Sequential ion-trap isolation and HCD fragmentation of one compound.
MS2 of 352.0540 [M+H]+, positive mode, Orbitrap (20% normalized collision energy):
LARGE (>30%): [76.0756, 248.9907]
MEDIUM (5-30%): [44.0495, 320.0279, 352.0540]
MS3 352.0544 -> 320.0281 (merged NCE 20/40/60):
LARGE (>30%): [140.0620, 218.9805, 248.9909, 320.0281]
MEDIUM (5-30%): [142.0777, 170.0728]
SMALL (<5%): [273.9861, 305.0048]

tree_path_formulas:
C16H19BrNO3+ -(CH4O)-> C15H15BrNO2+
formula: C16H18BrNO3
class: Benzenoids > Naphthalenes
smiles: C(=O)(Cc1c(OC)ccc2cc(Br)ccc12)NCCOC
